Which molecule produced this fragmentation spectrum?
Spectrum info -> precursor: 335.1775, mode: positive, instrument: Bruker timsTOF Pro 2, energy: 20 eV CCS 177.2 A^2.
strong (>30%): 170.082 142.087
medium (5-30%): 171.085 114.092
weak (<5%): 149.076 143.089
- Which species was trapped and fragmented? [M+H]+
- Determine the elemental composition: C18H23FN2O3
- Structure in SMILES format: O=C(CN1CCCCC(O)C1=O)NCC1(c2ccc(F)cc2)CC1
